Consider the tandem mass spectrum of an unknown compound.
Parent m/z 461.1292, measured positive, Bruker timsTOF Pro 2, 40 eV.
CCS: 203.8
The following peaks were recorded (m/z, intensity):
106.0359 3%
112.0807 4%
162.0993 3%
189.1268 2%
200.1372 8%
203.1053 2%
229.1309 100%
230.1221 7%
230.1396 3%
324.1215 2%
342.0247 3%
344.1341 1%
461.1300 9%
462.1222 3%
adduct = [M+Na]+
formula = C19H26N4O4S2
smiles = CCN(Cc1ccc(C(=O)N(C)C)cc1)C(=O)NCc1ccc(S(=O)(=O)NC)s1
